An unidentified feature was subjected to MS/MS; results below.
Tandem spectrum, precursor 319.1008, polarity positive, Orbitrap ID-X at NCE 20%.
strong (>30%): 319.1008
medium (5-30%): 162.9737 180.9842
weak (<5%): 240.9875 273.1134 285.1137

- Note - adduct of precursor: [M+H]+
- What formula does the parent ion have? C18H15N4S+
- Neutral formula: C18H14N4S
- DBE: 14
- Which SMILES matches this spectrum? CSc1nc(-c2ccccc2)nc(Nc2ccccc2)c1C#N
